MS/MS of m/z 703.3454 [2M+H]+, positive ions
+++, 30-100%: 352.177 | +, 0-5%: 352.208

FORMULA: C19H21N5O2
PRECURSOR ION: C38H43N10O4+
INSTRUMENT: Bruker timsTOF Pro 2
COLLISION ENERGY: 20 eV
CCS: 289.6
